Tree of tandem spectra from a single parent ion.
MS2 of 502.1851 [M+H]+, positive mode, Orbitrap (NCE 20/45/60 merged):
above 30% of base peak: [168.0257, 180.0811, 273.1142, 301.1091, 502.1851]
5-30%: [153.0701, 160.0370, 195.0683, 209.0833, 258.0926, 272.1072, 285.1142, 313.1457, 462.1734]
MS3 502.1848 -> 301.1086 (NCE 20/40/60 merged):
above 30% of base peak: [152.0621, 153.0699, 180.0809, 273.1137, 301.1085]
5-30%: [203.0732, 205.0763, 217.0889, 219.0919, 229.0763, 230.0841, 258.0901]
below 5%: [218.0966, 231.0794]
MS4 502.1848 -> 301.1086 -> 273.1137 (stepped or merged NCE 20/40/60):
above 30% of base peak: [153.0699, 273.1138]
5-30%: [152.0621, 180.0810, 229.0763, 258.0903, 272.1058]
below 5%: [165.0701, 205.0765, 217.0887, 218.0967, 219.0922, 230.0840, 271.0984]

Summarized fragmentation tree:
C28H23F3N5O+ -(C10H10F3N)-> C18H13N4O+ -(CO)-> C17H13N4+
Give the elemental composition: C28H22F3N5O. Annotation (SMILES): Cc1ccc(C(=O)Nc2cccc(C(F)(F)F)c2)cc1-c1ccc2c(-c3cnn(C4CC4)c3)n[nH]c2c1. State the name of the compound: FGFR1/DDR2 inhibitor 1.
